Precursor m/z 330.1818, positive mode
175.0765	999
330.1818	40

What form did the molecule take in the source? [M+H]+. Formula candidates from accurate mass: C18H23N3O3 (+1.8 ppm), C12H28ClN3O5 (+8.4 ppm), C13H21F2N7O (-9.2 ppm); 36 CHNOPSFCl formulas within 10 ppm. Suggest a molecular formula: C18H23N3O3. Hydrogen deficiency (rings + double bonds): 9. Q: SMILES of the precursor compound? C1C2NC(=O)N(C)C2CCN1C(=O)c1ccc(OC)c(C2CC2)c1. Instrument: Bruker timsTOF Pro 2. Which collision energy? 20 eV. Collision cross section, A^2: 179.4.
